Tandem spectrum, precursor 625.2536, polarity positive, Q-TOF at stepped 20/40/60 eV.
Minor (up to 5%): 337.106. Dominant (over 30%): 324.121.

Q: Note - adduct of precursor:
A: [2M+Na]+
Q: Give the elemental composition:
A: C17H19NO4
Q: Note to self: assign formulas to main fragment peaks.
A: 324.121 C17H19NNaO4+
